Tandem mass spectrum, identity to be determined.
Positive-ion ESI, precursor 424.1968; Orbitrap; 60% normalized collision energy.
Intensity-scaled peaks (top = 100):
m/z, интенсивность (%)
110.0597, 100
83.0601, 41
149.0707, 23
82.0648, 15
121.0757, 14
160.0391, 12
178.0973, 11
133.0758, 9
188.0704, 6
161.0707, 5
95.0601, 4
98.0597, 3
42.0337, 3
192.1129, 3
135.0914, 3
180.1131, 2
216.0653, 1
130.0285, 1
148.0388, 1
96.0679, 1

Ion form [M+H]+; neutral M computed as 424.1968 - 1.0073 = 423.1895.
How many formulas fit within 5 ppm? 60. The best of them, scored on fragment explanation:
C16H26N9O3P -0.2 ppm, 100%
C17H26ClN9O2 -0.7 ppm, 100%
C22H25N5O4 -2.7 ppm, 100%
Result: C22H25N5O4 (-2.7 ppm, RDBE 13). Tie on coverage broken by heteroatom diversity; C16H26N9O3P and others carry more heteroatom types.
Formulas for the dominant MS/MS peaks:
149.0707 C8H9N2O+, loss of C14H17N3O3
121.0757 C7H9N2+, loss of C15H17N3O4
110.0597 C6H8NO+, loss of C16H18N4O3
83.0601 C4H7N2+, loss of C18H19N3O4
82.0648 C5H8N+, loss of C17H18N4O4
Cleaved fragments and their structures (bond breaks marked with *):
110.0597 *CC1CC(=O)N(C)C1*
83.0601 *c1nccn1C
The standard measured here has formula C22H25N5O4 and structure CN1C(=O)CC(CNC(=O)CCCN2C(=O)c3ccccc3C2=O)C1c1nccn1C.
